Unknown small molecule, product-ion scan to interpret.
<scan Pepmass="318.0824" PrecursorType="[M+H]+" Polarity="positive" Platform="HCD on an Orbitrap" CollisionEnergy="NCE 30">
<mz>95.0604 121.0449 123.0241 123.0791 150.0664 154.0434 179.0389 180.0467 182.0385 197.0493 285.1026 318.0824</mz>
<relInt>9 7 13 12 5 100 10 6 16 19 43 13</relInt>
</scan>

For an [M+H]+ ion, the uncharged species has mass 318.0824 - 1.0073 = 317.0751 Da.
The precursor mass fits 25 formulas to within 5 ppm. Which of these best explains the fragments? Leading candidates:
C10H15ClF3N3O3 -0.9 ppm, 72%
C14H12FN5OS +1.5 ppm, 100%
C11H13F2N5O2S -2.1 ppm, 82%
C13H14ClF2N3O2 +2.7 ppm, 78%
Consensus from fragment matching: C14H12FN5OS (+1.5 ppm error, RDBE 11).
Proposed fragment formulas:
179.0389 C7H7N4S+, loss of C7H6FNO
154.0434 C6H8N3S+, loss of C8H5FN2O
95.0604 C5H7N2+, loss of C9H6FN3OS
Fragment-to-structure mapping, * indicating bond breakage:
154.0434 *CSc1nc(C)cc(N)n1
95.0604 *c1cc(C)nc(*)n1
The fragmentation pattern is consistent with Cc1cc(N)nc(SCc2nnc(-c3ccc(F)cc3)o2)n1, formula C14H12FN5OS.
